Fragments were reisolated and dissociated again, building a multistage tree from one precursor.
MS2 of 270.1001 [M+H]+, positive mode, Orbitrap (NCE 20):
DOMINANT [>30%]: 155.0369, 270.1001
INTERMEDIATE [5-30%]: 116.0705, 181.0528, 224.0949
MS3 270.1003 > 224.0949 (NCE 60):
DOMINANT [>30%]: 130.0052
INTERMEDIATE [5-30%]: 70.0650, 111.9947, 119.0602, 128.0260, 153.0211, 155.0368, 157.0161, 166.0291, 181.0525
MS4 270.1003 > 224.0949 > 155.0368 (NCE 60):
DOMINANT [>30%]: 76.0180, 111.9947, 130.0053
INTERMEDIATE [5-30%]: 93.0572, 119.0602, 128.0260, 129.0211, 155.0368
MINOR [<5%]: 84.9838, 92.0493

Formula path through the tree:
C12H17ClN3O2+ -(CH2O2)-> C11H15ClN3+ -(C4H7N)-> C7H8ClN2+
formula	C12H16ClN3O2
smiles	C1CN(C(C)C(=O)O)CCN1c1ccc(Cl)cn1
